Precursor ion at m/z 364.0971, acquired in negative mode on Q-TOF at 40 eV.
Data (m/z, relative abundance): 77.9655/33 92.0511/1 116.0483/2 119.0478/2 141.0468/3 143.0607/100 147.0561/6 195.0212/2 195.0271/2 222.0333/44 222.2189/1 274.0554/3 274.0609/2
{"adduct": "[M-H]-", "formula": "C16H19N3O5S", "smiles": "n1(-c2ccccc2)cc(S(=O)(=O)NC2(CC(=O)O)CCOCC2)cn1", "name": "2-[4-(1-phenyl-1H-pyrazole-4-sulfonamido)oxan-4-yl]acetic acid"}
